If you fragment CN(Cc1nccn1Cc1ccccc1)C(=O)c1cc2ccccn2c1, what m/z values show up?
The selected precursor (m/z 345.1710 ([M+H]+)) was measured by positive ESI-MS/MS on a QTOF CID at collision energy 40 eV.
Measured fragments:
M/Z RA assignment
89.039 3 C7H5+
91.055 53 C7H7+
116.050 27 C8H6N+
144.045 100 C9H6NO+
171.092 3 C11H11N2+
234.091 3
